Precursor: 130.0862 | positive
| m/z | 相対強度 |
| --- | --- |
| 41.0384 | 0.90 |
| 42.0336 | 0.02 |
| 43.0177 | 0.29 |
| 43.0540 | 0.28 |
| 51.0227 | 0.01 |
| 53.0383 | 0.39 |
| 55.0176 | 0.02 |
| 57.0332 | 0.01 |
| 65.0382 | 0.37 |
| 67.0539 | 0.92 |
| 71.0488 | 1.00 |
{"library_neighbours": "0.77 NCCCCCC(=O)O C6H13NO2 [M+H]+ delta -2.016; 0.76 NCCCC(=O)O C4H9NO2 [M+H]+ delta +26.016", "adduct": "[M+H]+", "formula": "C6H11NO2", "precursor_ion": "C6H12NO2+", "fragments": "71.0488 C4H7O+, 67.0539 C5H7+, 41.0384 C3H5+", "class": "Carboxylic acids and derivatives / Amino acids, peptides, and analogues", "groups": "carboxylic acid, primary amine", "smiles": "C=CC(N)CCC(=O)O", "name": "vigabatrin", "instrument": "Orbitrap ID-X", "collision_energy": "NCE 60"}
